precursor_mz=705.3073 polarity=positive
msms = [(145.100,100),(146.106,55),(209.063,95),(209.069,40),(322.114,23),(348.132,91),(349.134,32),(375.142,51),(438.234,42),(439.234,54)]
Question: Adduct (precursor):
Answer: [2M+H]+
Question: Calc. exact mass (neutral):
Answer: 352.1511
Question: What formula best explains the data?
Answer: C17H19F3N4O
Question: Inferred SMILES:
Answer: CC1(C)CC(NC(=O)Nc2ccn(CC(F)(F)F)n2)c2ccccc21
Question: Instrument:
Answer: Bruker timsTOF Pro 2
Question: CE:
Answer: 40 eV
Question: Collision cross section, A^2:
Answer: 257.4
